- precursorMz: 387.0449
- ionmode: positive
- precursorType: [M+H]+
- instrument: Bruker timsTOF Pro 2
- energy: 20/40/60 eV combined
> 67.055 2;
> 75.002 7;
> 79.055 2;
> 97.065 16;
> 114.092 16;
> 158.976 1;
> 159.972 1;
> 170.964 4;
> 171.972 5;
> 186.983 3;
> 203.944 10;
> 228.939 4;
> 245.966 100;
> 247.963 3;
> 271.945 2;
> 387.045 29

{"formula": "C15H16Cl2N4O2S", "groups": "amide; primary amine; benzene ring; aryl chloride", "smiles": "c1cc(Cl)c(-c2nnc(NC(=O)C(N)C3CCOCC3)s2)c(Cl)c1"}
